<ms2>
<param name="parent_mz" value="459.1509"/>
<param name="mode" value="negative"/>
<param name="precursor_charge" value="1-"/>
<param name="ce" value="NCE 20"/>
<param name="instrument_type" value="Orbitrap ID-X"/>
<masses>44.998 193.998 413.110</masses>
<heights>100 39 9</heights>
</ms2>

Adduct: [M+HCOO]-
Formula: C19H17F3N8
Precursor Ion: C20H18F3N8O2-
Smiles: FC(F)(F)c1nnc2ccc(N3CCCN(c4cnc5ccccc5n4)CC3)nn12
